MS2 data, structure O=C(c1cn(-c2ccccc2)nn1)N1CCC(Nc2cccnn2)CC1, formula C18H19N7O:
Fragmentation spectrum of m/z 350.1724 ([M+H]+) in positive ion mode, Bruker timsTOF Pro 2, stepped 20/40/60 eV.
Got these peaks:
77.040 92 C6H5+
82.066 199 C5H8N+
96.056 202 C4H6N3+
116.050 180
134.072 86 C7H8N3+
144.045 351
146.061 862
179.130 178 C9H15N4+
227.118 238
239.094 591 C13H11N4O+
350.173 999 C18H20N7O+
Collision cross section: 185.7
